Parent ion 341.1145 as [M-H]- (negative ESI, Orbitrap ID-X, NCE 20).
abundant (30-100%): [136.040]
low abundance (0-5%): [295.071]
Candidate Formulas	C18H18N2O5 (+0.6 ppm), C11H24ClN4O4P (-1.7 ppm), C13H18F4N2O4 (+4.4 ppm), C17H23ClO5 (-4.7 ppm); 36 CHNOPSFCl formulas within 5 ppm
Formula	C18H18N2O5
Neutral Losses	C2H6O (ethanol) to 295.071
Smiles	CCOC(=O)C(Cc1ccc([N+](=O)[O-])cc1)NC(=O)c1ccccc1
